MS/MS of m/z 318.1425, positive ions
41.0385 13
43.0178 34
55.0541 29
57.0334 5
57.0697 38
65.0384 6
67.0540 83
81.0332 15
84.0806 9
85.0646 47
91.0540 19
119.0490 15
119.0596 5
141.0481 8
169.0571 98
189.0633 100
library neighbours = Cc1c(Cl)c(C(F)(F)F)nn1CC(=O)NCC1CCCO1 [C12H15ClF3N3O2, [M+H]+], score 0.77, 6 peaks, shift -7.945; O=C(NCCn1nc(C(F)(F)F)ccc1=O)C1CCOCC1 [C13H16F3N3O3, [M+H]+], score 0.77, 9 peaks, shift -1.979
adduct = [M+H]+
formula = C14H18F3N3O2
precursor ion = C14H19F3N3O2+
smiles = O=C(Cn1nc(C(F)(F)F)cc1C1CC1)NCC1CCCO1
instrument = Orbitrap ID-X
collision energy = NCE 60%
